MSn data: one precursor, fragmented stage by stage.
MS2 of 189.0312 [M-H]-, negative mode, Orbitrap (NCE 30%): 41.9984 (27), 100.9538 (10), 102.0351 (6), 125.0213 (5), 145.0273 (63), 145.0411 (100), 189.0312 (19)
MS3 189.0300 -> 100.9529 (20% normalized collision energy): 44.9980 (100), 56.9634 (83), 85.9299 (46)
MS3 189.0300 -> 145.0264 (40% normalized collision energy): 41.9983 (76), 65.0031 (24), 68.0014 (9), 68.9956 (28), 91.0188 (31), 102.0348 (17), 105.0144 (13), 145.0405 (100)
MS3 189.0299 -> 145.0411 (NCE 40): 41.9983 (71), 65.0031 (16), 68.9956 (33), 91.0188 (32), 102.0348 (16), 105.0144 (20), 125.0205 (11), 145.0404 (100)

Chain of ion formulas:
C9H5N2O3- -(CO2)-> C8H5N2O-
FORMULA	C9H6N2O3
SMILES	O=C(O)c1ccc(-c2ncno2)cc1
